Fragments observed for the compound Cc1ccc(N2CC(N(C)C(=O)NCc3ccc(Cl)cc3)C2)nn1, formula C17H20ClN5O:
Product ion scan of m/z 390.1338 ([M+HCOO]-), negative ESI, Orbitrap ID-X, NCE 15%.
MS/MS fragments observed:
44.998:100 344.128:48[C17H19ClN5O-] 197.048:8[C9H10ClN2O-] 61.988:3
